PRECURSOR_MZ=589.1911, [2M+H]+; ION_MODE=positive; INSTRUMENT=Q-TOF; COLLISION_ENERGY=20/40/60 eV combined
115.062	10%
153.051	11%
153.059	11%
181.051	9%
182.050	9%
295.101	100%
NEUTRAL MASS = 294.0928
FORMULA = C13H12F2N4O2
RDBE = 9
GROUPS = amide, benzene ring, aryl fluoride
SMILES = O=C(NCc1n[nH]c(=O)[nH]1)C1CC1c1ccc(F)c(F)c1
